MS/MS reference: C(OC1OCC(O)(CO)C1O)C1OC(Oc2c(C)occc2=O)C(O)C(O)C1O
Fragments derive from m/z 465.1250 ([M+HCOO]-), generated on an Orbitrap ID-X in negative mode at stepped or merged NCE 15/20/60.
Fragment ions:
m/z	rel. int. %
44.9978	3
59.0135	30
69.0342	3
71.0135	20
73.0292	4
89.0242	12
97.0292	5
99.0085	3
101.0241	3
125.0241	9
131.0347	4
149.0454	7
191.0555	4
233.0657	11
293.0863	100
419.1174	10
